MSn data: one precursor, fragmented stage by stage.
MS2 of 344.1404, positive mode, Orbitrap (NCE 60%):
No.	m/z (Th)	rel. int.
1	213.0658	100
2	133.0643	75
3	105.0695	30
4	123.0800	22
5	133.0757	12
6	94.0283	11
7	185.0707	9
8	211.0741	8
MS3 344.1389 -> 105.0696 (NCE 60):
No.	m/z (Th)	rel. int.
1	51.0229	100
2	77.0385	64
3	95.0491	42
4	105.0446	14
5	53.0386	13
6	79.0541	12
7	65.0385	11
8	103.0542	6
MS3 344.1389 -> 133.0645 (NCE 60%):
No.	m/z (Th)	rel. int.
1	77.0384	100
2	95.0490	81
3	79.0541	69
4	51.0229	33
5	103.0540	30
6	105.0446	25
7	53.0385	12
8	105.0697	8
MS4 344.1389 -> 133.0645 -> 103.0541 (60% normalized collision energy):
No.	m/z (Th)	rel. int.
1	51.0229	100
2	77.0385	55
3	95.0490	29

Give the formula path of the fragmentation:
C21H18N3O2+ -(C13H9N3O2)-> C8H9+
C21H18N3O2+ -(C12H9N3O)-> C9H9O+ -(CH2O)-> C8H7+
{"adduct": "[M+H]+", "formula": "C21H17N3O2", "smiles": "Cc1cc(C)cc(C(=O)Nc2ccc(-c3nc4ncccc4o3)cc2)c1"}
